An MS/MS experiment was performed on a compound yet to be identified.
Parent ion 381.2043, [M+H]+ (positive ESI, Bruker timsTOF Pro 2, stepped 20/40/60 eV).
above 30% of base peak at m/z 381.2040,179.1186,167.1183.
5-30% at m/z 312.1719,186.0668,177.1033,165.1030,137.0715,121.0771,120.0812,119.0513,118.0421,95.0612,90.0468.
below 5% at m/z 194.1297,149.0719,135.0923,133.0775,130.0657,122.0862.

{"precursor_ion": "C20H25N6O2+", "formula": "C20H24N6O2", "name": "rac-N-{[(2R,3S)-2-(1-methyl-1H-pyrazol-5-yl)oxan-3-yl]methyl}-4-[(1H-1,2,3-triazol-1-yl)methyl]benzamide", "smiles": "Cn1nccc1C1OCCCC1CNC(=O)c1ccc(Cn2ccnn2)cc1"}
